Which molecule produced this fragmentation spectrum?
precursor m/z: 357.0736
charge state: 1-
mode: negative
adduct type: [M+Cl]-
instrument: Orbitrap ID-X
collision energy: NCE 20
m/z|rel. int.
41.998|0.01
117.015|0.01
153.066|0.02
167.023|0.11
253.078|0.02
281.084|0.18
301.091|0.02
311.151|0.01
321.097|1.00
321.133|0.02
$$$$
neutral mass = 322.1053
precursor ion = C12H14ClF4N4O2-
fragments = 321.097 C12H13F4N4O2-; 281.084 C12H11F2N4O2-; 167.023 C5H3F4N2-
neutral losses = ClH (hydrogen chloride) to 321.097
formula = C12H14F4N4O2
rdbe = 6
groups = amide; alcohol; pyrazole
smiles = Cc1cc(C)n(CC(=O)N2N=C(C(F)F)CC2(O)C(F)F)n1
